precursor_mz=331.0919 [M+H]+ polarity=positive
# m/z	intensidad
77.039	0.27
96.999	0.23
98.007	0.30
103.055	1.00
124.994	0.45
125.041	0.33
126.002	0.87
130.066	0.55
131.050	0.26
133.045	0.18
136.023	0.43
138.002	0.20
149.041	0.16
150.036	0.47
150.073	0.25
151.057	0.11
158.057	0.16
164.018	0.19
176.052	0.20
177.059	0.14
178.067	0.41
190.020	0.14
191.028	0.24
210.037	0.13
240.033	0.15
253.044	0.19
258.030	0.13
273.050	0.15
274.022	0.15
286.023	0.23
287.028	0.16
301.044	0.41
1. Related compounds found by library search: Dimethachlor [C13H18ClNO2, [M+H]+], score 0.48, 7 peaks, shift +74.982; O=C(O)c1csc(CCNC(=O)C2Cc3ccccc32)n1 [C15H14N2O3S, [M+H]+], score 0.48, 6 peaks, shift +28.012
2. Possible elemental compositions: C10H15N6O5P (+1.4 ppm), C17H15FN2O2S (+2.4 ppm), C10H12F2N8OS (+7.1 ppm), C11H20ClFN2O4S (+9.1 ppm); 85 CHNOPSFCl formulas within 10 ppm
3. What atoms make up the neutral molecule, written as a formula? C17H15FN2O2S
4. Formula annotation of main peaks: 301.044 C15H10FN2O2S+; 286.023 C14H7FN2O2S+; 125.041 C7H6FO+
5. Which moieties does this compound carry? benzene ring, thiophene, pyrimidine, aryl fluoride
6. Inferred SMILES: CCOc1ccc(C=C(C)c2nc3sccc3c(=O)[nH]2)cc1F
7. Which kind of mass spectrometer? Bruker timsTOF Pro 2
8. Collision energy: 60 eV
9. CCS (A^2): 183.2
